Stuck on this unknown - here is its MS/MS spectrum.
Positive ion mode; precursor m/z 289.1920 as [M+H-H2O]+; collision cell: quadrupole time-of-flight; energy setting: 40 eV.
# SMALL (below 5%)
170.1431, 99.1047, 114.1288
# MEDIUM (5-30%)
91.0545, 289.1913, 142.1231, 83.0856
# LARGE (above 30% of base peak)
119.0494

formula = C17H26N2O3
smiles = Cc1ccccc1C(=O)NCC(=O)N(C)C(CO)C(C)(C)C
